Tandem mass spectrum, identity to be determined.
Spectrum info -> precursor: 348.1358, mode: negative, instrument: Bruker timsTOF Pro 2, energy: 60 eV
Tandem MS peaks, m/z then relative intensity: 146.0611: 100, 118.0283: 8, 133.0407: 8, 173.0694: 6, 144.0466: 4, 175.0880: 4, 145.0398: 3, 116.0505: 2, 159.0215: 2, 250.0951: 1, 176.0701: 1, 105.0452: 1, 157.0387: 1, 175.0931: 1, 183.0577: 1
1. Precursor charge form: [M-H]-
2. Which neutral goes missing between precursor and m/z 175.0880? C10H7NO2
3. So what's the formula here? C20H19N3O3
4. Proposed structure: O=C1CCc2cc(C(=O)Nc3ccc(N4CCCC4=O)cc3)ccc2N1
